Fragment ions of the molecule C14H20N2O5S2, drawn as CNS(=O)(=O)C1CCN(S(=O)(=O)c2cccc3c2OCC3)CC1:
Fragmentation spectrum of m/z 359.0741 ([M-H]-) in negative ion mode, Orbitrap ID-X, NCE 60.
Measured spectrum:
63.962 : 93%
64.970 : 100%
77.965 : 3%
93.996 : 86%
119.050 : 35%
134.037 : 9%
134.061 : 4%
180.011 : 3%
183.011 : 7%
198.022 : 12%
